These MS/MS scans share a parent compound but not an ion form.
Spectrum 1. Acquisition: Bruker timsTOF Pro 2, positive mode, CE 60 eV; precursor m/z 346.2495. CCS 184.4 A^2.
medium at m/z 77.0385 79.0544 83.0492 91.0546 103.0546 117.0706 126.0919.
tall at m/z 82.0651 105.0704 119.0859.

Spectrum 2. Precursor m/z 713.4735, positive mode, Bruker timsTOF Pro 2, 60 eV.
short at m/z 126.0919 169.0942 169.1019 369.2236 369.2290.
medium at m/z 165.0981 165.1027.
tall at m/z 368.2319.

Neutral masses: 345.2422 from 346.2495 as [M+H]+; 345.2421 from 713.4735 as [2M+Na]+.
FORMULA: C20H31N3O2
FRAGMENTS: from the [M+H]+ precursor, 126.0919 C7H12NO+; 105.0704 C8H9+; 91.0546 C7H7+; 82.0651 C5H8N+; 79.0544 C6H7+
SMILES: Cc1ccccc1C(NC(=O)N1CCC(CC(N)=O)CC1)C(C)(C)C
